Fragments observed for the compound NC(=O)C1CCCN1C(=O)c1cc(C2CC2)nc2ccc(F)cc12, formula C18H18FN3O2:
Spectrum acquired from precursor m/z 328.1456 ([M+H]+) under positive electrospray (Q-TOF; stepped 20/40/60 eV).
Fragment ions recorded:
Intense: 186.072 [C12H9FN+], 187.079 [C12H10FN+], 328.146 [C18H19FN3O2+]. Moderate: 172.056 [C11H7FN+], 185.064 [C12H8FN+], 214.067 [C13H9FNO+], 255.129 [C16H16FN2+], 283.124 [C17H16FN2O+]. Faint: 146.041 [C9H5FN+], 160.057 [C10H7FN+], 227.098 [C14H12FN2+], 281.059.
CCS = 177.3
